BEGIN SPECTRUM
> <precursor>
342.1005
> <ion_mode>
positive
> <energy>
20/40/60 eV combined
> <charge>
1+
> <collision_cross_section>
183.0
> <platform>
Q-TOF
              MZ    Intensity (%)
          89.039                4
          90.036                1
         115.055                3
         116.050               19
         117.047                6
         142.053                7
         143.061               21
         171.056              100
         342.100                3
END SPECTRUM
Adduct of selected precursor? [M+H]+
Neutral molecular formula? C18H16ClN3O2
Which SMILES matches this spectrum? COc1cc(Cl)c(C)cc1NC(=O)c1ccc(-n2cccn2)cc1
